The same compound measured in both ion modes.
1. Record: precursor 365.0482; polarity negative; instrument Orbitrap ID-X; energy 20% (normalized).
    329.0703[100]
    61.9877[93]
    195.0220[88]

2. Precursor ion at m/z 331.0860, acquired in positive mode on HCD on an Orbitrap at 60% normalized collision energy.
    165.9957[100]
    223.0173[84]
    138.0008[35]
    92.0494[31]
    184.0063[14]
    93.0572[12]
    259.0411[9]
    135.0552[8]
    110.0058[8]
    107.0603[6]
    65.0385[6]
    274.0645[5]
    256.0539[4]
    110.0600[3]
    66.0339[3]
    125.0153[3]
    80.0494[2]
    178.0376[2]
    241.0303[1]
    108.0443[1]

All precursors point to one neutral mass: 330.0788 from 365.0482 as [M+Cl]-, 330.0787 from 331.0860 as [M+H]+.
- Which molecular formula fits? C15H14N4O3S
- Fragment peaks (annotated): from the [M+H]+ precursor, 223.0173 C9H7N2O3S+, 165.9957 C7H4NO2S+, 135.0552 C7H7N2O+, 93.0572 C6H7N+, 92.0494 C6H6N+
- Structure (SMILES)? Cn1c(=O)c2cc(C(=O)NCc3cccnc3)sc2n(C)c1=O
